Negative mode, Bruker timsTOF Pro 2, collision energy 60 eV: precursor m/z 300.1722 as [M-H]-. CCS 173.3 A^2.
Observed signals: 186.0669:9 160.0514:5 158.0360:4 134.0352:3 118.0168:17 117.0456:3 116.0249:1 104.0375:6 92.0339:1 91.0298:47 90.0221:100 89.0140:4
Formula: C17H23N3O2
Smiles: CC1(O)CCCCC1C1CCCN1C(=O)c1cc(C#N)c[nH]1
Name: 5-[2-(2-hydroxy-2-methylcyclohexyl)pyrrolidine-1-carbonyl]-1H-pyrrole-3-carbonitrile
